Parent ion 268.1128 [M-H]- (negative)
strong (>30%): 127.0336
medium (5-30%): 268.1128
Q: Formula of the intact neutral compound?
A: C12H19N3O2S
Q: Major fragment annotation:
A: 127.0336 C5H7N2S-
Q: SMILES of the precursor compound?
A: CCc1csc(NC(=O)NC(C)C2CCCO2)n1
Q: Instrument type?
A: Bruker timsTOF Pro 2
Q: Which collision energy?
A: 20 eV
Q: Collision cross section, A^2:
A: 168.4
